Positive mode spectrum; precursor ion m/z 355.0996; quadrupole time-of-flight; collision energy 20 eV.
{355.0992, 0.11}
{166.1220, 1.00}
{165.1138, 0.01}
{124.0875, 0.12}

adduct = [M+H]+
formula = C15H19ClN4O2S
fragments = 124.0875 C6H10N3+
smiles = Cc1cccc(Cl)c1S(=O)(=O)N1CCN(c2cnn(C)c2)CC1
name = 1-(2-chloro-6-methylbenzenesulfonyl)-4-(1-methyl-1H-pyrazol-4-yl)piperazine
